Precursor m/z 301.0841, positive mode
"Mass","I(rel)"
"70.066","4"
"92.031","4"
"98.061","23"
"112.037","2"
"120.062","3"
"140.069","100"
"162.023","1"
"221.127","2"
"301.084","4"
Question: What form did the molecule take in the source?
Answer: [M+H]+
Question: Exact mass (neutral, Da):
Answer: 300.0755
Question: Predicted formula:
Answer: C10H15F3N2O3S
Question: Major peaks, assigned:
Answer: 140.069 C5H9F3N+, 98.061 C5H8NO+, 70.066 C4H8N+
Question: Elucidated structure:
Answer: CN1CCC(C(=O)N(CC(F)(F)F)C2CC2)S1(=O)=O
Question: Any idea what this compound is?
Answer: N-cyclopropyl-2-methyl-1,1-dioxo-N-(2,2,2-trifluoroethyl)-1lambda6,2-thiazolidine-5-carboxamide
Question: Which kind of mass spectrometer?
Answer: Bruker timsTOF Pro 2
Question: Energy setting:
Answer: 20/40/60 eV combined
Question: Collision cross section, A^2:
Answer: 156.3
